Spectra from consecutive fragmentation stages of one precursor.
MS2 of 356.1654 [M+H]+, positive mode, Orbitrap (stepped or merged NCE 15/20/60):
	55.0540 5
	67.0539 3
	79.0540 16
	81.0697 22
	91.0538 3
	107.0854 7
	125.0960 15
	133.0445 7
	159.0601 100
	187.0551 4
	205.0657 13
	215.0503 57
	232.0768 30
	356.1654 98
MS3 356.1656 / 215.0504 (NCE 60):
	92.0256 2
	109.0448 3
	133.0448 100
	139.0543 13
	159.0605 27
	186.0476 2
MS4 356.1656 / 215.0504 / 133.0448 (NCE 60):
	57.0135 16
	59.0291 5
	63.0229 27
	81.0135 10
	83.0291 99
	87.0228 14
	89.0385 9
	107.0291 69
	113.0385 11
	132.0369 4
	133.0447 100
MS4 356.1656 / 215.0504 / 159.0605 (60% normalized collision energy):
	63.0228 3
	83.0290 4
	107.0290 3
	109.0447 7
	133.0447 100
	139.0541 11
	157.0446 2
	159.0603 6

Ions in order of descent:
C21H23FNO3+, minus C8H15NO gives C13H8FO2+, minus C2O2 gives C11H8F+
Formula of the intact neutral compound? C21H22FNO3
SMILES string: O=C(NC1CCC12CCOCC2)c1cccc(Oc2ccc(F)cc2)c1
